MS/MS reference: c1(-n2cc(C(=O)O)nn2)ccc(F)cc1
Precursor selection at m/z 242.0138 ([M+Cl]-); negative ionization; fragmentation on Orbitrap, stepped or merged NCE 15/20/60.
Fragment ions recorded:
40.0188 = 7, 114.0345 = 11, 134.0404 = 100, 162.0465 = 39 (C8H5FN3-)
